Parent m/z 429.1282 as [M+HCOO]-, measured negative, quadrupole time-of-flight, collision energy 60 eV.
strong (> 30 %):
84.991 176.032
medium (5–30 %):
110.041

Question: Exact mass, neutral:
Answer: 384.1297
Question: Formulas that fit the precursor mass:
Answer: C18H19F3N2O4 (+0.8 ppm), C14H24ClF2N4O2P (+1.7 ppm), C13H22F2N4O5S (+5.5 ppm), C16H18F6N2O2 (+7.2 ppm), C21H24N2OS2 (-7.8 ppm); 134 CHNOPSFCl formulas within 10 ppm
Question: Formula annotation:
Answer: C18H19F3N2O4
Question: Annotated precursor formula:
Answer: C19H20F3N2O6-
Question: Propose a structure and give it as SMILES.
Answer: COc1ccc(CCNC(=O)Nc2ccc(OC(F)(F)F)cc2)cc1OC
